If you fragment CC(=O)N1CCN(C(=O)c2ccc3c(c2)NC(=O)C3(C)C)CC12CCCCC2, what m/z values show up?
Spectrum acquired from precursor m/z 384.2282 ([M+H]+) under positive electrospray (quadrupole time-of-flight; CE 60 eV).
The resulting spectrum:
above 30% of base peak | 160.077 188.072
5-30% | 117.058 132.082 145.053 173.048
below 5% | 86.061 95.087 105.071 115.055 130.066 131.074 178.087 179.155 216.090 231.114
